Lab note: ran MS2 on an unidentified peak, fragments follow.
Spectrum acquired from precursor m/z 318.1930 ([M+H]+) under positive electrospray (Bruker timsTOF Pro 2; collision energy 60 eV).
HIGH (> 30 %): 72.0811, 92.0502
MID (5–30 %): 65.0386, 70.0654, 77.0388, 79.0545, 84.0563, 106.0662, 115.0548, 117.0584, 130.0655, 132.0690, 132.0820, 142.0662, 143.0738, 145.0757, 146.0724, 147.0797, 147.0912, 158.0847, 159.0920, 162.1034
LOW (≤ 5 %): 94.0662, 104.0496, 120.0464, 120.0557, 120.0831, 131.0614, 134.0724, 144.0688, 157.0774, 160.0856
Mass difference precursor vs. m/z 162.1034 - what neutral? C7H12N2O2
Based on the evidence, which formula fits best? C16H23N5O2
What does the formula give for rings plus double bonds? 8
Annotation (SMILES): CNC(=O)NCC(=O)Nc1ccc2ccn(CCN(C)C)c2c1
So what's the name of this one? N-{1-[2-(dimethylamino)ethyl]-1H-indol-6-yl}-2-[(methylcarbamoyl)amino]acetamide
